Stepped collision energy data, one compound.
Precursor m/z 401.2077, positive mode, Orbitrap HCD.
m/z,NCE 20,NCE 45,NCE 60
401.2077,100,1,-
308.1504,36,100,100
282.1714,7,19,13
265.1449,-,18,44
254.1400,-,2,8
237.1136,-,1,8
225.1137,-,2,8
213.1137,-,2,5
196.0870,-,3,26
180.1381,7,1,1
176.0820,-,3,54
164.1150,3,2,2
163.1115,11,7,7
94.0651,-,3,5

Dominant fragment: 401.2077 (C23H25N6O+) at low energy, 308.1504 (C17H18N5O+) at high energy.
Identify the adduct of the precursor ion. [M+H]+. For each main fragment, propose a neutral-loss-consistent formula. 308.1504 C17H18N5O+, 282.1714 C16H20N5+, 265.1449 C16H17N4+, 196.0870 C12H10N3+, 176.0820 C9H10N3O+. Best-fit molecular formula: C23H24N6O. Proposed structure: C1Cc2nc(-c3cccnc3)nc(NC3CCN(C(=O)Nc4ccccc4)C3)c2C1.
